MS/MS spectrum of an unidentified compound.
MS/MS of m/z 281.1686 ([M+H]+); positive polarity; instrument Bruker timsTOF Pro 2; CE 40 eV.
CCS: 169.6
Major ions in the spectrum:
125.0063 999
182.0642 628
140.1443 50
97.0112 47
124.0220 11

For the [M+H]+ case the neutral comes to 281.1686 - 1.0073 = 280.1613 Da.
Taking C15H24N2OS from the 16 candidates at 10 ppm (+1.4 ppm error, RDBE 5).
Product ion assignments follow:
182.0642 C9H12NOS+, loss of C6H13N
140.1443 C9H18N+, loss of C6H7NOS
125.0063 C6H5OS+, loss of C9H20N2
97.0112 C5H5S+, loss of C10H20N2O
The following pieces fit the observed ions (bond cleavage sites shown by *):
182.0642 *CC(C)NC(=O)c1csc(C)c1
140.1443 *C(C)CN1CCC(C)CC1
125.0063 *C(=O)c1csc(C)c1
97.0112 *c1csc(C)c1
Output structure Cc1cc(C(=O)NC(C)CN2CCC(C)CC2)cs1, formula C15H24N2OS.
